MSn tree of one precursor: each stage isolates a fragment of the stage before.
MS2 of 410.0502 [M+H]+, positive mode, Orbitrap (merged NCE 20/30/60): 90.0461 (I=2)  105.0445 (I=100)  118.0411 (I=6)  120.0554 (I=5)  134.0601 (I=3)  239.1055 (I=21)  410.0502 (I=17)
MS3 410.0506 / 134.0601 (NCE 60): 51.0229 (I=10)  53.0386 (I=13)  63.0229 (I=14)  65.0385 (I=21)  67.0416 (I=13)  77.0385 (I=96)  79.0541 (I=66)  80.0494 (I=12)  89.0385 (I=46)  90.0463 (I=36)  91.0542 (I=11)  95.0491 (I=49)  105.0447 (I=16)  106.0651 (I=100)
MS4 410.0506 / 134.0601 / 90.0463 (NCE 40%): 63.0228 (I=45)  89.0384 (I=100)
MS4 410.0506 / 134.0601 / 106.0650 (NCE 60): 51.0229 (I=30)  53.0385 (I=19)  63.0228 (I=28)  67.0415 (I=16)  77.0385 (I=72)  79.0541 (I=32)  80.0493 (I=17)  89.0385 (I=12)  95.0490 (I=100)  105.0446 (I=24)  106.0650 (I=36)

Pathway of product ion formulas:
C20H17BrN3O2+, minus C12H9BrN2O gives C8H8NO+, minus CH2NO gives C7H6+
C20H17BrN3O2+, minus C12H9BrN2O gives C8H8NO+, minus CO gives C7H8N+
1. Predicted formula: C20H16BrN3O2
2. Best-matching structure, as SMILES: O=C(NN=Cc1ccncc1)c1ccc(COc2ccccc2Br)cc1
